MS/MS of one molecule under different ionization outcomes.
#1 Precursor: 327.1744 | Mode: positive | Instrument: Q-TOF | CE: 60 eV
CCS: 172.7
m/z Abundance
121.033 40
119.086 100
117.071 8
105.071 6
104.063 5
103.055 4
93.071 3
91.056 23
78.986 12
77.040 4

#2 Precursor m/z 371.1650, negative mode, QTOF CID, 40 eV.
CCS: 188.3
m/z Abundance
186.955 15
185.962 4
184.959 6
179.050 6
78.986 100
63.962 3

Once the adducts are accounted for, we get 326.1671 from 327.1744 as [M+H]+, 326.1668 from 371.1650 as [M+HCOO]-.
{"formula": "C16H26N2O3S", "fragments": "from the [M+H]+ precursor, 121.033 C4H9O2S+, 119.086 C9H11+, 117.071 C9H9+, 91.056 C7H7+, 78.986 CH3O2S+", "smiles": "Cc1cc(C)cc(CC(C)NC(=O)NCCCS(C)(=O)=O)c1"}
